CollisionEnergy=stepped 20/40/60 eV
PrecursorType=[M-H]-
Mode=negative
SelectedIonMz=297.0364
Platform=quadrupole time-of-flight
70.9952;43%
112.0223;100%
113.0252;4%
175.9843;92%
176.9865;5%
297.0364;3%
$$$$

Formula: C12H14N2O3S2
Precursor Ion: C12H13N2O3S2-
Fragments: 175.9843 C5H6NO2S2-; 112.0223 C5H6NS-
Name: N-(2-hydroxy-6-methylphenyl)-2,4-dimethyl-1,3-thiazole-5-sulfonamide
Smiles: Cc1nc(C)c(S(=O)(=O)Nc2c(C)cccc2O)s1
